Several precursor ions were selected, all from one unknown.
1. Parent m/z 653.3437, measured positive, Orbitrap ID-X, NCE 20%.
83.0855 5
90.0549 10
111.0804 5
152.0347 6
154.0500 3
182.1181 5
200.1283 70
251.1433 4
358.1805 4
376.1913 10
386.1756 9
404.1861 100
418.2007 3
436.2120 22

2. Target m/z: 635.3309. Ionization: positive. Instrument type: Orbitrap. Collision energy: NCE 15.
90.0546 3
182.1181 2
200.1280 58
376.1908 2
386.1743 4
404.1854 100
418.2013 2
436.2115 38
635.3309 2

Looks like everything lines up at 652.3364 from 653.3437 as [M+H]+, 652.3342 from 635.3309 as [M+H-H2O]+ neutral.
formula	C36H48N2O9
fragments	from the [M+H-H2O]+ precursor, 436.2115 C26H30NO5+, 404.1854 C25H26NO4+, 386.1743 C25H24NO3+, 200.1280 C10H18NO3+
class	Organic acids and derivatives / Carboxylic acids and derivatives
smiles	COC1C=CC=CC=CCC(OC(=O)C(C)NC(=O)C2CCCCC2)C(C)C(O)C(C)=CCCC2=C(O)C(=O)C=C(NC(=O)C1)C2=O
name	Hydroxymycotrienin A
